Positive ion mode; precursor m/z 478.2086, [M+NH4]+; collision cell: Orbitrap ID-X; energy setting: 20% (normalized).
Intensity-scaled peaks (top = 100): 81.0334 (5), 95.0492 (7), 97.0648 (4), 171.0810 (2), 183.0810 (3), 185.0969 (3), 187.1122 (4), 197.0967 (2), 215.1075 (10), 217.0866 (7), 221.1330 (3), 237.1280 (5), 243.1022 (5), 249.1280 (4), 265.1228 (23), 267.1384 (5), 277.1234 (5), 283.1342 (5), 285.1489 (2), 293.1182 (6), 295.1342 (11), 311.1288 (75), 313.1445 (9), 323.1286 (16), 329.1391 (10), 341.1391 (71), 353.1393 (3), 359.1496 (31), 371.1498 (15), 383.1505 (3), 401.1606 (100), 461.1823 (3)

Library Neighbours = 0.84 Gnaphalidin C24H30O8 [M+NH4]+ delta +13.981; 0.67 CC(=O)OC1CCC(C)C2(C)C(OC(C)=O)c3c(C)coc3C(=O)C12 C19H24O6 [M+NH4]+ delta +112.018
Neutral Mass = 460.1733
Candidate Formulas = C24H30FN2O2PS (-0.4 ppm), C16H33ClN4O7S (-2.3 ppm), C21H33Cl2F3O3 (-2.4 ppm), C21H31F2N2O3PS (-2.9 ppm), C24H28O9 (+3.1 ppm); 125 CHNOPSFCl formulas within 5 ppm
Formula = C24H28O9
Fragments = 401.1606 C22H25O7+, 371.1498 C21H23O6+, 359.1496 C20H23O6+, 341.1391 C20H21O5+, 323.1286 C20H19O4+, 311.1288 C19H19O4+, 295.1342 C19H19O3+, 215.1075 C14H15O2+
Class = Lipids and lipid-like molecules > Prenol lipids > Terpene lactones
Np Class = Terpenoids > Diterpenoids
Smiles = CC(=O)OCC12C(=O)CC(C)C3(CC(c4ccoc4)OC3=O)C1CCC(OC(C)=O)C21CO1
Name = Teucryeminone
Main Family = Lamiaceae
